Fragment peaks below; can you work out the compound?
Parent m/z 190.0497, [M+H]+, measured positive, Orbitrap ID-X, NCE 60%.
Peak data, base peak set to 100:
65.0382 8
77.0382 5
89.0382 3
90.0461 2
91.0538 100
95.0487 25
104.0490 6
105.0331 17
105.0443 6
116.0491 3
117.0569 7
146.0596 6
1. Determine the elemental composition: C10H7NO3
2. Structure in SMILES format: O=C(O)c1cnc(-c2ccccc2)o1
3. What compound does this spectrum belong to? 2-phenyloxazole-5-carboxylic acid
